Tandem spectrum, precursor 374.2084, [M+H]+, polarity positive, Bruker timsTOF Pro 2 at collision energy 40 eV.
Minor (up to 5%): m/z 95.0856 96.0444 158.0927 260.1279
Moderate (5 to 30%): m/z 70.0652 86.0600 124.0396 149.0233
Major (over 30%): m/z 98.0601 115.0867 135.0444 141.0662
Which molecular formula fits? C20H27N3O4. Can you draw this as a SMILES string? NC(=O)C1CCN(C(=O)NCC2(c3ccc4c(c3)OCO4)CCCCC2)C1. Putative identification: N1-{[1-(1,3-dioxaindan-5-yl)cyclohexyl]methyl}pyrrolidine-1,3-dicarboxamide.
